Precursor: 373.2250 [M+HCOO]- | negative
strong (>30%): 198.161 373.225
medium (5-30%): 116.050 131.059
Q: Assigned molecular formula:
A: C19H28N4O
Q: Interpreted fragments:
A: 198.161 C10H20N3O-, 116.050 C8H6N-
Q: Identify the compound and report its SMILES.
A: CN(C)CC1CCC(NC(=O)NCCc2cccc(C#N)c2)CC1
Q: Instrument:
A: Bruker timsTOF Pro 2
Q: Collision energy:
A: 20 eV
Q: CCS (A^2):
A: 211.7
